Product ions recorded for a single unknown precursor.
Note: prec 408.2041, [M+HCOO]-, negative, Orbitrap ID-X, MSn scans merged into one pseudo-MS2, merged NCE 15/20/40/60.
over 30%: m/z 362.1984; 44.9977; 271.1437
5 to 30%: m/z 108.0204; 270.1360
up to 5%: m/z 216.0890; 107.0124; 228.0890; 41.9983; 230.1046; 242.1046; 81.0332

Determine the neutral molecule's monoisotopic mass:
363.2059
Can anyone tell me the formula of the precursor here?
C22H26N5O3-
What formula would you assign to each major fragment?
362.1984 C21H24N5O-; 270.1360 C14H16N5O-; 216.0890 C10H10N5O-; 108.0204 C4H2N3O-; 107.0124 C4HN3O-
Ion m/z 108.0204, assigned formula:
C4H2N3O-
Structurally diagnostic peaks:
41.9983 = cyanate
Anyone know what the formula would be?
C21H25N5O
double_bond_equivalents:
12
Proposed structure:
Cn1cc(C(=O)Nc2cnn(Cc3ccccc3)c2)c(C2CCCCC2)n1
